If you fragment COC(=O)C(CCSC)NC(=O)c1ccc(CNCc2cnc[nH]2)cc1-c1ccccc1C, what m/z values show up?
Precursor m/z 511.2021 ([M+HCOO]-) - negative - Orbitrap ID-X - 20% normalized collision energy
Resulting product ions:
BEGIN PEAKS
(353.1304, 0.15)
(385.1573, 0.16)
(433.1686, 1.00) "C24H25N4O2S-"
(465.1944, 0.70) "C25H29N4O3S-"
END PEAKS
